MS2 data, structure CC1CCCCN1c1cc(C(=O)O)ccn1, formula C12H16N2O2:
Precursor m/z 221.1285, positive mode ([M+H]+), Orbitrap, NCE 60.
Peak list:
151.050 <86>; 139.050 <27>; 133.040 <5>; 105.045 <7>; 96.044 <4>; 66.034 <11>; 55.054 <100>
